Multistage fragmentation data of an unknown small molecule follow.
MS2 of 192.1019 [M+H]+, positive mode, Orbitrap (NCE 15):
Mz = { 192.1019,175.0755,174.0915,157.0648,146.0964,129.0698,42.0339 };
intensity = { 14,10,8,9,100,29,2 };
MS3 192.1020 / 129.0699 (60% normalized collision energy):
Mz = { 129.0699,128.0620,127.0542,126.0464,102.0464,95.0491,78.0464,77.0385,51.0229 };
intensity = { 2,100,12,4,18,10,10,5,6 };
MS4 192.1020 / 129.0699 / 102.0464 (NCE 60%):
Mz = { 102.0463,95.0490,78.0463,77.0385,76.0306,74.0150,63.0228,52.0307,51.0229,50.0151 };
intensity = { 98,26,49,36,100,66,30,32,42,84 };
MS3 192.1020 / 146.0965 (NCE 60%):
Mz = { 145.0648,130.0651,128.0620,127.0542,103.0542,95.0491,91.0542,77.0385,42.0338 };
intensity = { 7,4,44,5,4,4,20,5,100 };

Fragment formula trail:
C11H14NO2+, minus CH5NO2 gives C10H9+, minus C2H3 gives C8H6+
C11H14NO2+, minus CH2O2 gives C10H12N+
{"formula": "C11H13NO2", "smiles": "C1C(c2ccccc2)CC1(N)C(=O)O"}
